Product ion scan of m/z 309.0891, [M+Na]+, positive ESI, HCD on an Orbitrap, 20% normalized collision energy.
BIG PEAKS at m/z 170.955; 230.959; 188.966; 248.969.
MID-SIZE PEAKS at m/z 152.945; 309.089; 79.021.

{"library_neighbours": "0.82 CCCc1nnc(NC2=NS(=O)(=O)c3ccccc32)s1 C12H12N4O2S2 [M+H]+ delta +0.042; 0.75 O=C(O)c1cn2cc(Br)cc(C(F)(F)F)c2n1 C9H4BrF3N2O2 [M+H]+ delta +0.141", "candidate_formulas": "C9H19FN2O5S (0.0 ppm), C11H16FN4O2P (+1.4 ppm), C12H15F5O2 (+2.3 ppm), C8H17F2N4O3P (-2.6 ppm), C12H18N2O4S (+4.0 ppm); 21 CHNOPSFCl formulas within 5 ppm", "formula": "C12H18N2O4S", "groups": "carboxylic acid, sulfonamide, piperidine", "smiles": "CC1CCCN(S(=O)(=O)c2cc(C(=O)O)n(C)c2)C1", "name": "1-METHYL-4-[(3-METHYLPIPERIDIN-1-YL)SULFONYL]-1H-PYRROLE-2-CARBOXYLIC ACID"}
